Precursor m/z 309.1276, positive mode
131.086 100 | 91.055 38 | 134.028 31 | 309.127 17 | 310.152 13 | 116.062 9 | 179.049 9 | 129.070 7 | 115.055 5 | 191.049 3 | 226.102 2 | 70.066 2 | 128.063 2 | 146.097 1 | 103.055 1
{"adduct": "[M+H]+", "neutral_mass": "308.1195", "formula": "C15H20N2O3S", "groups": "amide; sulfonamide; benzene ring", "smiles": "CCC1c2ccccc2CN1C(=O)CN1CCCS1(=O)=O", "instrument": "Bruker timsTOF Pro 2", "collision_energy": "20/40/60 eV combined", "ccs": "170.9"}
